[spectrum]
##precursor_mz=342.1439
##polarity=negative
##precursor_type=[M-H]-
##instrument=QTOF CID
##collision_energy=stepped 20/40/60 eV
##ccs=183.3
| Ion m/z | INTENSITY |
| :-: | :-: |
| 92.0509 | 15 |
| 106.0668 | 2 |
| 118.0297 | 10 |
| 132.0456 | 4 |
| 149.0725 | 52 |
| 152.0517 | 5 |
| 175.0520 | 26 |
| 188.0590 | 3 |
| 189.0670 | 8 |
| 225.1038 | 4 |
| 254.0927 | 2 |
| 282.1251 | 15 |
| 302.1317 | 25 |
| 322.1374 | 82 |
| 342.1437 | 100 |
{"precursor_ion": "C16H19F3N3O2-", "fragments": "322.1374 C16H18F2N3O2-; 302.1317 C16H17FN3O2-; 175.0520 C9H7N2O2-; 149.0725 C8H9N2O-; 92.0509 C6H6N-", "formula": "C16H20F3N3O2", "groups": "amide; tertiary amine; benzene ring; piperidine; trifluoromethyl", "smiles": "CNC(=O)c1cccc(NC(=O)CN2CCCC(C(F)(F)F)C2)c1"}
